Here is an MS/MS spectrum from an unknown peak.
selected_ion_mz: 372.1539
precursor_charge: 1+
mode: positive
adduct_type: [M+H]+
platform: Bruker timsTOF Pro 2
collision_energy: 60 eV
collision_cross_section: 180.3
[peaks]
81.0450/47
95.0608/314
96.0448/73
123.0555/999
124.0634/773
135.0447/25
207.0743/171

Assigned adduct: [M+H]+. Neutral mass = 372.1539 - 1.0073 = 371.1466 Da.
Elemental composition C17H20F3N3O3 (+2.6 ppm, RDBE 8), picked from 79 formulas within 10 ppm.
Assign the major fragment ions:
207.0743 C8H10F3N2O+, loss of C9H11NO2
124.0634 C6H8N2O+, loss of C11H13F3NO2
123.0555 C6H7N2O+, loss of C11H14F3NO2
96.0448 C5H6NO+, loss of C12H15F3N2O2
95.0608 C5H7N2+, loss of C12H14F3NO3
81.0450 C4H5N2+, loss of C13H16F3NO3
Matched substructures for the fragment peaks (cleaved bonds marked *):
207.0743 *Cc1c(C)nn(C)c1OCC(F)(F)F
95.0608 *c1c(C)nn(C)c1*
These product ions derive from Cc1nn(C)c(OCC(F)(F)F)c1CN(C)Cc1ccc2c(c1)OCO2, molecular formula C17H20F3N3O3.
